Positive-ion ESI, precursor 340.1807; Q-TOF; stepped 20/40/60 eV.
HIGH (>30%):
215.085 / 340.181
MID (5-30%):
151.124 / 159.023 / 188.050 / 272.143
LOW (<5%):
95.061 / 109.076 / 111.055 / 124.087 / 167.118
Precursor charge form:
[M+H]+
Which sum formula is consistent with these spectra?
C15H25N5O2S
Give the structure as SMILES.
Cc1nn(CC(C)C)c(C)c1S(=O)(=O)N(C)CCn1cccn1
